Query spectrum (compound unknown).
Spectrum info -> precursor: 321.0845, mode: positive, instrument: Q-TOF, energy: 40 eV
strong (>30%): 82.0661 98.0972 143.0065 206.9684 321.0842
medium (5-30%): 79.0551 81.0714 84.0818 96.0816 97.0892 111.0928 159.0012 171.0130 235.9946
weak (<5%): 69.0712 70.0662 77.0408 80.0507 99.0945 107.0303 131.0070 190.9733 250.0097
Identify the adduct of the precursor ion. [M+H]+. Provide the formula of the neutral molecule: C13H18ClFN2O2S. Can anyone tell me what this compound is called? 2-chloro-4-fluoro-5-methyl-N-[(piperidin-3-yl)methyl]benzene-1-sulfonamide. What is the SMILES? Cc1cc(S(=O)(=O)NCC2CCCNC2)c(Cl)cc1F.
